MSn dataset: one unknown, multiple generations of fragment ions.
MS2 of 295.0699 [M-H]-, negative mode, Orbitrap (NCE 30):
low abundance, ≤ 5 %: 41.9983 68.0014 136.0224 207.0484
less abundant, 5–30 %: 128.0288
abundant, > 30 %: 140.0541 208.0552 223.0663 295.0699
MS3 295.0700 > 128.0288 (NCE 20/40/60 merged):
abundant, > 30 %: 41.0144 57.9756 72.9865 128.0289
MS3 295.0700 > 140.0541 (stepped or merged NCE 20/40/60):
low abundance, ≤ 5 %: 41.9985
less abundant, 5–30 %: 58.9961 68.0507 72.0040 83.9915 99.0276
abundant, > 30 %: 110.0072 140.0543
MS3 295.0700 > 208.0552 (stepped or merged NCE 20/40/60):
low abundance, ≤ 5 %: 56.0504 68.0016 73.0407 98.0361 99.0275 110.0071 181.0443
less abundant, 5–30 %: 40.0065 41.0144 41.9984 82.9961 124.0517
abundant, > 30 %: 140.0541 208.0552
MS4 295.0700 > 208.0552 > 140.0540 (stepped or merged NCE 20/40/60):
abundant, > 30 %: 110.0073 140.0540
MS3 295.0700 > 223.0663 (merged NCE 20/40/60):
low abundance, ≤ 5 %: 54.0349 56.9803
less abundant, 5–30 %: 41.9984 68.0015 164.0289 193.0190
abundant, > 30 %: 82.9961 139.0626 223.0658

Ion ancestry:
C12H15N4OS2- -(C8H9NOS)-> C4H6N3S-
C12H15N4OS2- -(C5H5N3OS)-> C7H10NS-
Neutral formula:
C12H16N4OS2
Elucidated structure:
CCc1nnc(NC(=O)N(C)C(C)c2cccs2)s1
